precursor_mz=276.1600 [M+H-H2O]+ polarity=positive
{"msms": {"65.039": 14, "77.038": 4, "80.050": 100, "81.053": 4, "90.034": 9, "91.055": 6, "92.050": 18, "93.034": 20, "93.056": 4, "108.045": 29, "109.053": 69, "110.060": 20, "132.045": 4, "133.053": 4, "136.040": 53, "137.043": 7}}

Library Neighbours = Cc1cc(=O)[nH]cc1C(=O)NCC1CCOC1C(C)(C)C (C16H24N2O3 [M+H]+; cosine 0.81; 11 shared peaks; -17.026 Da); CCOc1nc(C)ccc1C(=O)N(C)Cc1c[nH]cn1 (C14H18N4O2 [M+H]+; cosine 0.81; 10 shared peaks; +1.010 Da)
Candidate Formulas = C9H23N7O2S (-0.4 ppm), C16H23NO4 (+2.0 ppm), C10H24N5O3P (+5.5 ppm), C9H20FN7O3 (+7.2 ppm); 14 CHNOPSFCl formulas within 10 ppm
Formula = C16H23NO4
Fragments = 136.040 C7H6NO2+, 109.053 C6H7NO+, 108.045 C6H6NO+, 93.034 C6H5O+, 92.050 C6H6N+, 90.034 C6H4N+, 80.050 C5H6N+, 65.039 C5H5+
Smiles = C(C)C(CC)(CC(=O)Nc1ccccc1OCC)C(=O)O
Instrument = Bruker timsTOF Pro 2
Collision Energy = 60 eV
Ccs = 158.9
